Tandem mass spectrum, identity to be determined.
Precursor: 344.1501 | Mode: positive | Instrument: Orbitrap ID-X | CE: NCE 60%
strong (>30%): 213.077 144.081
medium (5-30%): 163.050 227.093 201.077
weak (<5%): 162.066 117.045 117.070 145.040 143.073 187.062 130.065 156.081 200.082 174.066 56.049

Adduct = [M+H]+
Neutral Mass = 343.1433
Precursor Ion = C20H18N5O+
Fragments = 227.093 C12H11N4O+, 213.077 C11H9N4O+, 144.081 C10H10N+
Diagnostic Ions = 130.065 = indolylmethyl (quinolinium)
Formula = C20H17N5O
Rdbe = 15
Groups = benzene ring, indole, furan, pyrimidine
Name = 7-(2-furyl)-2-[3-(1H-indol-3-yl)propyl][1,2,4]triazolo[1,5-a]pyrimidine
Smiles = c1coc(-c2ccnc3nc(CCCc4c[nH]c5ccccc45)nn23)c1
